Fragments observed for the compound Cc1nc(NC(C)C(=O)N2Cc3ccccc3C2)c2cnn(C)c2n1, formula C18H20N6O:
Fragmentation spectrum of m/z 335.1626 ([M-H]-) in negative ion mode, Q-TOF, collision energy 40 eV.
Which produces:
162.0785:999[C7H8N5-] 147.0673:347[C7H7N4-] 116.0502:260[C8H6N-] 188.0932:206[C9H10N5-] 121.0526:86 161.0823:76[C8H9N4-] 216.0897:47[C10H10N5O-] 172.0767:32[C11H10NO-] 106.0418:27 106.0296:22
